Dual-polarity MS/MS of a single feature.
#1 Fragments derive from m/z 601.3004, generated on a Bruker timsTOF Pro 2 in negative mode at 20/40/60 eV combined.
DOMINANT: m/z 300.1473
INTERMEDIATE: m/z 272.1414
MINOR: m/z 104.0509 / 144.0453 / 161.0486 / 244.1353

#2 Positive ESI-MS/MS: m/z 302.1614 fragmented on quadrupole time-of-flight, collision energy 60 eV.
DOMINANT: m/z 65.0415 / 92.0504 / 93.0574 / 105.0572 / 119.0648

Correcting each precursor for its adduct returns 301.1538 from 601.3004 as [2M-H]-, 301.1541 from 302.1614 as [M+H]+.
- Neutral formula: C15H19N5O2
- Which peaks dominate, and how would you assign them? from the [2M-H]- precursor, 300.1473 C15H18N5O2-, 144.0453 C9H6NO-, 104.0509 C7H6N-
- Canonical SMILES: O=C(COC1CCCCC1)Nc1cccc(-c2nnn[nH]2)c1
- Proposed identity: 2-(cyclohexyloxy)-N-[3-(1H-1,2,3,4-tetrazol-5-yl)phenyl]acetamide
